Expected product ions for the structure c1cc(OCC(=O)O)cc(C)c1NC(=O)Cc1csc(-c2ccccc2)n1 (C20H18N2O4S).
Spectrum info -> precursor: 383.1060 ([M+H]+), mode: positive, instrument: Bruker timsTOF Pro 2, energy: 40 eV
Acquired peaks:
174.038 100 C10H8NS+
202.032 8 C11H8NOS+
182.081 6 C9H12NO3+
176.035 6 C9H6NO3+
70.995 5
104.050 5 C7H6N+
